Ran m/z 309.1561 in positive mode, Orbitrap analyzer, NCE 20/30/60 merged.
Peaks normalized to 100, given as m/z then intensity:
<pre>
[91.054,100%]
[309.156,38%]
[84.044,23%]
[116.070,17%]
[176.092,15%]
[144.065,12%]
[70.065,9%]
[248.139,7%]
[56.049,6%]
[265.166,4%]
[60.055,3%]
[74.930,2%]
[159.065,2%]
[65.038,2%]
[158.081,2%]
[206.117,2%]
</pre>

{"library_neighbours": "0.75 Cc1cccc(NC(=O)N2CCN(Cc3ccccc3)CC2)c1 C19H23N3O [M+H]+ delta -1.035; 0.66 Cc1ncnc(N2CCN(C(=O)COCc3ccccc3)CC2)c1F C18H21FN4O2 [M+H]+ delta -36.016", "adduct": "[M+H]+", "candidate_formulas": "C14H26ClFN2S (-0.3 ppm), C14H20N4O4 (+1.2 ppm), C7H17F5N8 (-2.6 ppm), C14H28O3S2 (+2.7 ppm), C12H25N2O5P (-4.2 ppm); 12 CHNOPSFCl formulas within 5 ppm", "formula": "C14H20N4O4", "precursor_ion": "C14H21N4O4+", "fragments": "248.139 C13H18N3O2+; 176.092 C7H14NO4+; 144.065 C6H10NO3+; 116.070 C5H10NO2+; 91.054 C7H7+; 84.044 C4H6NO+; 70.065 C4H8N+; 56.049 C3H6N+", "rdbe": "7", "smiles": "C(CCCN=C(N)N)(NC(=O)OCc1ccccc1)C(=O)O"}
